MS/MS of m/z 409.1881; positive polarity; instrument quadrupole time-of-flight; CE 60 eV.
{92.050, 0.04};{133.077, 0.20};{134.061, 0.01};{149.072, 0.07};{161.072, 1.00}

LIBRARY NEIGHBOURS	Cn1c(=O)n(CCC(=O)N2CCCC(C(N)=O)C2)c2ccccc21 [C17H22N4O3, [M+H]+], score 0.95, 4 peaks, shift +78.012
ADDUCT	[M+H]+
NEUTRAL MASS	408.1798
FORMULA	C22H24N4O4
GROUPS	amide; benzene ring; imidazole
SMILES	CN(C)C(=O)C1CN(C(=O)CCn2c(=O)n(C)c3ccccc32)c2ccccc2O1
